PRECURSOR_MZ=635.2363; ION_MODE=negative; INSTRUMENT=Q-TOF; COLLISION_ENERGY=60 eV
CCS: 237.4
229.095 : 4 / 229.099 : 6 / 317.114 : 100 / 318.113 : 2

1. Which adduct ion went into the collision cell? [2M-H]-
2. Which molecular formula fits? C16H18N2O5
3. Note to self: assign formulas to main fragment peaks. 317.114 C16H17N2O5-; 229.099 C13H13N2O2-
4. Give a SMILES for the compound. O1CCN(C(=O)c2cccc(N3CCCC3=O)c2)CC1C(=O)O
